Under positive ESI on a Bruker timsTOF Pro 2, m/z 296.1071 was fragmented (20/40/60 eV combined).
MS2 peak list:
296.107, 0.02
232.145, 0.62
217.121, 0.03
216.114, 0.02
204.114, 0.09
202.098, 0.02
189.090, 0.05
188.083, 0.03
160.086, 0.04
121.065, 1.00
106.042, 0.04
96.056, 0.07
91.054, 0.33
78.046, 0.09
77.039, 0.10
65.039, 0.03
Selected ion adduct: [M+H]+. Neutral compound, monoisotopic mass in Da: 295.0991. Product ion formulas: 121.065 C8H9O+, 96.056 C4H6N3+, 91.054 C7H7+, 78.046 C6H6+, 77.039 C6H5+. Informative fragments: 91.054 = benzyl/tropylium; 77.039 = phenyl. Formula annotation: C13H17N3O3S. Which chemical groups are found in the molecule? methoxy, benzene ring. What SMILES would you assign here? CCn1c(C)nnc1S(=O)(=O)Cc1cccc(OC)c1. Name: 4-ethyl-3-[(3-methoxyphenyl)methanesulfonyl]-5-methyl-4H-1,2,4-triazole.
